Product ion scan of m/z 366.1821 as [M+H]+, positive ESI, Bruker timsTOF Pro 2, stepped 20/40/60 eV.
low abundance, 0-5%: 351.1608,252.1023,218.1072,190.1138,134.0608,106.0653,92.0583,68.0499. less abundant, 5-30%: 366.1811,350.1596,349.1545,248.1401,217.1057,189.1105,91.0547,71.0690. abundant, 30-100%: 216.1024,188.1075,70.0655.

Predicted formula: C21H23N3O3
Structure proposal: NC(=O)c1ccc(CNC(=O)C2CCCN2C(=O)Cc2ccccc2)cc1
